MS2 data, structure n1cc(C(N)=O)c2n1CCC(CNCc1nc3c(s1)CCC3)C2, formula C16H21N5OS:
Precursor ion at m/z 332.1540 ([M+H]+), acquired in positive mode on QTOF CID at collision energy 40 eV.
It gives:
97.012 8
111.027 3
126.038 10 C6H8NS+
138.038 100 C7H8NS+
161.072 9 C9H9N2O+
178.099 10 C9H12N3O+
190.098 8 C10H12N3O+
CCS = 177.5
